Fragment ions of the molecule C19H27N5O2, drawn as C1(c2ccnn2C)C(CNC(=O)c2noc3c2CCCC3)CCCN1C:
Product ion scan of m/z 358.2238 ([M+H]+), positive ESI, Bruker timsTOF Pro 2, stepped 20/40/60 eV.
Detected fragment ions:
    94.0658  7
    95.0609  22
    96.0813  8
    97.0890  7
    109.0773  6
    110.0970  72
    122.0607  6
    124.0764  5
    133.0763  9
    135.0922  14
    147.0923  6
    149.1078  20
    150.0557  7
    161.1080  22
    180.1502  15
    192.1502  35
    204.1141  17
    276.1712  8
    327.1821  83
    358.2244  100
